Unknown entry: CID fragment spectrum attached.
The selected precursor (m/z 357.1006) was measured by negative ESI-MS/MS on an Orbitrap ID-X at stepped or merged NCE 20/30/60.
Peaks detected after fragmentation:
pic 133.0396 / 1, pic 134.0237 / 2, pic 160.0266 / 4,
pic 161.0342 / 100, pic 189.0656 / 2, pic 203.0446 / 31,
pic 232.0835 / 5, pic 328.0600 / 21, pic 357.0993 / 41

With [M-H]- as the ion type, we get M = 357.1006 + 1.0073 = 358.1079.
Of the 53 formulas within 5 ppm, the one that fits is C19H19ClN2O3 (-1.5 ppm, RDBE 11).
Interpretation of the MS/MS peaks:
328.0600 C17H13ClN2O3-, loss of C2H5
232.0835 C12H12N2O3-, loss of C7H6Cl
203.0446 C10H7N2O3-, loss of C9H11Cl
Which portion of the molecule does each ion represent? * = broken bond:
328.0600 *Oc1ccc2c(c1)C(NC(C)=O)C(=O)N2Cc1cccc(Cl)c1
232.0835 *N1C(=O)C(NC(C)=O)c2cc(OCC)ccc21
203.0446 *Oc1ccc2c(c1)C(NC(C)=O)C(=O)N2*
Solution: N-[1-(3-chlorobenzyl)-5-ethoxy-2-oxo-2,3-dihydro-1H-indol-3-yl]acetamide (C19H19ClN2O3), SMILES c1(CN2C(=O)C(NC(C)=O)c3cc(OCC)ccc32)cccc(Cl)c1.
